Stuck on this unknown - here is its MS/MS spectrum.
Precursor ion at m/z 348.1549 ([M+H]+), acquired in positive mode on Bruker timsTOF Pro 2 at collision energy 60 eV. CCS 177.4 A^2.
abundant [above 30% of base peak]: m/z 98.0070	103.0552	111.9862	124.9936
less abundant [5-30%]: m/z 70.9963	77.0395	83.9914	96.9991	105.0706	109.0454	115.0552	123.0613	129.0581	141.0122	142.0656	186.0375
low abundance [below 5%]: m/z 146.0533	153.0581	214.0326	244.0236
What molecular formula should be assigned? C18H22FN3OS
Q: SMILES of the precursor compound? NCc1nc(C(=O)N(CCc2ccc(F)cc2)C2CCCC2)cs1
